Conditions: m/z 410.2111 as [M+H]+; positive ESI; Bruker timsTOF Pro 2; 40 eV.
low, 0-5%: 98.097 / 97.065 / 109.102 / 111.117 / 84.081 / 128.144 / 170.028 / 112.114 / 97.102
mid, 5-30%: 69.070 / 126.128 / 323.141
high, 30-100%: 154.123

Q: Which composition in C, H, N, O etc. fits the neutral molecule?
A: C20H31N3O4S
Q: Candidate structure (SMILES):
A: CC1CCCC(C)N(C(=O)NCc2ccccc2S(=O)(=O)N2CCOCC2)C1
